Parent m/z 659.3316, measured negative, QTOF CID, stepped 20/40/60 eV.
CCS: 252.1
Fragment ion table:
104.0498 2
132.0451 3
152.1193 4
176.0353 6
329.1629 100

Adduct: [2M-H]-. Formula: C17H22N4O3. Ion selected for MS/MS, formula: C34H43N8O6-. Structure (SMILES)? Cc1c(NC(=O)NCc2cccc(C(=O)O)c2)cnn1CC(C)C. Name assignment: 3-[({[5-methyl-1-(2-methylpropyl)-1H-pyrazol-4-yl]carbamoyl}amino)methyl]benzoic acid.
